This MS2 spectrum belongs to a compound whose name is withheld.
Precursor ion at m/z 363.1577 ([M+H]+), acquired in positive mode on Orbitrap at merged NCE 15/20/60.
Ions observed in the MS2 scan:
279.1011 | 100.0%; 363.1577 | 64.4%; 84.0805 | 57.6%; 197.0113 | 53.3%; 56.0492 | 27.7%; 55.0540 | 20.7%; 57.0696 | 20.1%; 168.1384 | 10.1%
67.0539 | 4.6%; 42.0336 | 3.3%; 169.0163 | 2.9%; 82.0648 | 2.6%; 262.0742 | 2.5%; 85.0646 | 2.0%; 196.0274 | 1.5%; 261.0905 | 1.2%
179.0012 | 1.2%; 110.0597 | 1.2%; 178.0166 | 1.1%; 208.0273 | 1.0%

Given [M+H]+, one obtains M = 363.1577 - 1.0073 = 362.1504 Da.
Mass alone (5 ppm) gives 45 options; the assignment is C18H23ClN4O2, error -1.5 ppm, RDBE 9.
Fragment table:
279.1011 C13H16ClN4O+, loss of C5H8O
168.1384 C10H18NO+, loss of C8H6ClN3O
84.0805 C5H10N+, loss of C13H14ClN3O2; tetrahydropyridinium (piperidine type)
67.0539 C5H7+, loss of C13H17ClN4O2
57.0696 C4H9+, loss of C14H15ClN4O2; butyl cation
56.0492 C3H6N+, loss of C15H18ClN3O2
55.0540 C4H7+, loss of C14H17ClN4O2
42.0336 C2H4N+, loss of C16H20ClN3O2
Output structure CC(C)CC(=O)N1CCC(NC(=O)c2cc3cc(Cl)ccn3n2)CC1, formula C18H23ClN4O2.
